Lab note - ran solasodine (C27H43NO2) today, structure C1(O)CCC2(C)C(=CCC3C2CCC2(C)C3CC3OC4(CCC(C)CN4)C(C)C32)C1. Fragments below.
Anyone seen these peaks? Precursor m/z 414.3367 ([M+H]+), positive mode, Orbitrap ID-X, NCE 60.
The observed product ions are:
67.0541=24 70.0649=86
81.0697=26 93.0697=26
107.0854=40 109.1010=38
119.0854=58 121.1010=42
124.1119=25 126.1276=27
133.1011=44 145.1012=33
147.1168=51 157.1012=100
159.1169=63 253.1957=50
